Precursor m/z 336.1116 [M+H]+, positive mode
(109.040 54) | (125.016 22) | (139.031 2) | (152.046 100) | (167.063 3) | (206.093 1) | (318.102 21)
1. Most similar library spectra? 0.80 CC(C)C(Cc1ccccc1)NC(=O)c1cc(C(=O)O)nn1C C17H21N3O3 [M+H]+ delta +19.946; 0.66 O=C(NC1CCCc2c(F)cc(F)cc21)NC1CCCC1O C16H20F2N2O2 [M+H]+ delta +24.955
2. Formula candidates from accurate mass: C16H18ClN3O3 (+2.0 ppm), C14H17N5O3S (-2.6 ppm), C9H12F3N9O2 (-6.8 ppm), C12H24Cl2FNO4 (-6.9 ppm), C15H15F2N5S (+8.1 ppm); 73 CHNOPSFCl formulas within 10 ppm
3. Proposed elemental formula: C16H18ClN3O3
4. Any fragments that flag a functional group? 125.016 = chlorobenzyl
5. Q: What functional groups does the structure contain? carboxylic acid; amide; benzene ring; pyrazole; aryl chloride
6. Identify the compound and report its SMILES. CC(C)C(NC(=O)c1cc(C(=O)O)nn1C)c1ccc(Cl)cc1
7. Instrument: Bruker timsTOF Pro 2
8. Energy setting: 40 eV
9. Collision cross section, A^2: 188.1
